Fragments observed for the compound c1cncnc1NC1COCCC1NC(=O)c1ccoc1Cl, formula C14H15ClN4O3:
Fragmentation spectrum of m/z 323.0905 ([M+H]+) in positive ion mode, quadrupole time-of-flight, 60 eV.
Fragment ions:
large (above 30% of base peak): 96.0561 [C4H6N3+]; 128.9740 [C5H2ClO2+] | medium (5-30%): 69.0446; 72.9844 [C3H2Cl+]; 81.0446 [C4H5N2+]; 83.0495 [C5H7O+]; 86.9631; 95.0606 [C5H7N2+]; 108.0558 [C5H6N3+]; 122.0716 [C6H8N3+] | small (below 5%): 79.0296 [C4H3N2+]; 80.0368 [C4H4N2+]; 94.0647 [C6H8N+]; 100.9789 [C4H2ClO+]; 104.0501 [C7H6N+]; 148.0862 [C8H10N3+]; 150.0652 [C7H8N3O+]
Ion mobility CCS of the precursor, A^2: 173.9
